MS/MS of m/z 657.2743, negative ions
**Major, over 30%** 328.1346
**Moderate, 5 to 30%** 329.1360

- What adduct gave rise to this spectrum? [2M-H]-
- What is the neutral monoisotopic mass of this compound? 329.1409
- what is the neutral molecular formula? C14H23N3O4S
- What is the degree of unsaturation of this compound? 5
- Molecular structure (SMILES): C(C)(C)c1nc(S(=O)(=O)NC2CCCCCC2C(=O)O)c[nH]1
- Instrument: Bruker timsTOF Pro 2
- Collision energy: 20 eV
- Collision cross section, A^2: 242.2
